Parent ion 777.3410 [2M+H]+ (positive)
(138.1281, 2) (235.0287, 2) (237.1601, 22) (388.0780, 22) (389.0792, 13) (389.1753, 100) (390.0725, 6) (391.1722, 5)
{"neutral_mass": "388.1666", "formula": "C20H25ClN4O2", "smiles": "O=C(CCc1nc(-c2ccc(Cl)cc2)no1)N1CCC2(CCNCC2)CC1", "instrument": "Bruker timsTOF Pro 2", "collision_energy": "20/40/60 eV combined", "ccs": "270.9"}
